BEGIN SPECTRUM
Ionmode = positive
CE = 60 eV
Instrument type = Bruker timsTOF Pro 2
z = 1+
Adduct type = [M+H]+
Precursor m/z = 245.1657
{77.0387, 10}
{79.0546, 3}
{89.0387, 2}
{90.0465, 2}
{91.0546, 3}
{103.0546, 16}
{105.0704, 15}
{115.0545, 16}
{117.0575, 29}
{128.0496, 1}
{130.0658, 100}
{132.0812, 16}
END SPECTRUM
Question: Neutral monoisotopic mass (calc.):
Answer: 244.1576
Question: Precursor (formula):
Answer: C15H21N2O+
Question: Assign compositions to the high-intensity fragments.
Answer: 132.0812 C9H10N+, 130.0658 C9H8N+, 117.0575 C8H7N+, 115.0545 C9H7+, 105.0704 C8H9+, 103.0546 C8H7+, 91.0546 C7H7+, 77.0387 C6H5+
Question: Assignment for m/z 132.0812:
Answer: C9H10N+
Question: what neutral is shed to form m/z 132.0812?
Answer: C6H11NO
Question: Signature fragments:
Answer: 91.0546 = benzyl/tropylium; 77.0387 = phenyl
Question: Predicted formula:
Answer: C15H20N2O
Question: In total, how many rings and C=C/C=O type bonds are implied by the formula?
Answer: 7
Question: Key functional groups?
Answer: amide; secondary amine; benzene ring
Question: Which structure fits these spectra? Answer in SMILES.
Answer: c1cccc2c1CNC(C(=O)NCCC1CC1)C2
